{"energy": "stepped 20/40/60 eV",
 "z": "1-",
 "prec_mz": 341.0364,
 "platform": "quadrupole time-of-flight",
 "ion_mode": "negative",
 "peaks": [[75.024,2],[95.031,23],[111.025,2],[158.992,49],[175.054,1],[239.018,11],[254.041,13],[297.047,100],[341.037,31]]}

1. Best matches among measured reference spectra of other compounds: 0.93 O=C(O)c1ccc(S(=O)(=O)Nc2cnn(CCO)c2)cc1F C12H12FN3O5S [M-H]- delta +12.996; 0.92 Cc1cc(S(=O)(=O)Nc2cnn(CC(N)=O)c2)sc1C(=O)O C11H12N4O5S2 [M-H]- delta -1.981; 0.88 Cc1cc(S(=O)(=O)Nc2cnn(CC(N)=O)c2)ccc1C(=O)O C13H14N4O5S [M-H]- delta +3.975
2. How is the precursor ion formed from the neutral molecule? [M-H]-
3. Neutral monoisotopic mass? 342.0434
4. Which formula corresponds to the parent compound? C12H11FN4O5S
5. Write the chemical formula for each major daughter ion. 297.047 C11H10FN4O3S-, 254.041 C10H9FN3O2S-, 158.992 C6H4FO2S-, 95.031 C6H4F-
6. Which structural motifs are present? carboxylic acid, amide, sulfonamide, benzene ring, pyrazole, aryl fluoride
7. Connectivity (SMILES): NC(=O)Cn1cc(NS(=O)(=O)c2cc(F)cc(C(=O)O)c2)cn1
